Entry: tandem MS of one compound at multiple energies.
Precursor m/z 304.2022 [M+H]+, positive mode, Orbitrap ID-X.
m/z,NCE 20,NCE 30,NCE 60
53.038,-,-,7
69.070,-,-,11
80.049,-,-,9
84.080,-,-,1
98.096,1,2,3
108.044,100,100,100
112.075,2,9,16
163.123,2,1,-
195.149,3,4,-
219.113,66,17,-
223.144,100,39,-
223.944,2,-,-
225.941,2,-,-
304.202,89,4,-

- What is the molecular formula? C17H25N3O2
- Inferred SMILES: Cn1cccc1C(=O)N1CCC(C(=O)N2CCCCC2)CC1
